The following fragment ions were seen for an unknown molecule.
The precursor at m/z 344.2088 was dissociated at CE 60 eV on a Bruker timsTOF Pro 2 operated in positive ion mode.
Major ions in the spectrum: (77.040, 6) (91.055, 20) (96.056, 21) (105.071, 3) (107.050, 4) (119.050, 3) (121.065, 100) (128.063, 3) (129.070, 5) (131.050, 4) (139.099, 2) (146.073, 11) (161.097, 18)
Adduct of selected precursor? [M+H]+
Calculated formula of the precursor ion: C18H26N5O2+
Main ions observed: 121.065 C8H9O+; 96.056 C4H6N3+; 91.055 C7H7+
The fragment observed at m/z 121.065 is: C8H9O+
Product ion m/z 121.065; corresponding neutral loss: C10H17N5O
Any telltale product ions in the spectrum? 91.055 = benzyl/tropylium; 77.040 = phenyl
MolecularFormula: C18H25N5O2
Ring/double-bond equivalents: 9
Substructures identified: amide, methoxy, tertiary amine, benzene ring, pyrrolidine
Report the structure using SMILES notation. COc1ccc(C2CCCN2C(=O)CN(C)Cc2nncn2C)cc1
